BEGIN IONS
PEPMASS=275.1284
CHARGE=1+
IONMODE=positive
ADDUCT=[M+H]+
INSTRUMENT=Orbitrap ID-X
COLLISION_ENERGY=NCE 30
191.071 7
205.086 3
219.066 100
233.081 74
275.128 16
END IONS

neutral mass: 274.1205
precursor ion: C16H19O4+
formula: C16H18O4
rdbe: 8
class: Phenylpropanoids and polyketides / Coumarins and derivatives
np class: Shikimates and Phenylpropanoids / Coumarins
smiles: CC(C)(C=C)c1cc2cc(OC)c(OC)cc2oc1=O
name: Rutacultin
